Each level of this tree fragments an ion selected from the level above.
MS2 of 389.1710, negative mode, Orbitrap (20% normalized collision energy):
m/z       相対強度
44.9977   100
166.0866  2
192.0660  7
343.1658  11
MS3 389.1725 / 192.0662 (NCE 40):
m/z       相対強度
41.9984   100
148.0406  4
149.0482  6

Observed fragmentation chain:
C20H25N2O6-, minus C10H15NO3 gives C10H10NO3-
What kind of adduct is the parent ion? [M+HCOO]-
Deduce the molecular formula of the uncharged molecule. C19H24N2O4
Translate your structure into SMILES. COc1cccc(C(O)CNC(=O)NC(C)c2cccc(OC)c2)c1
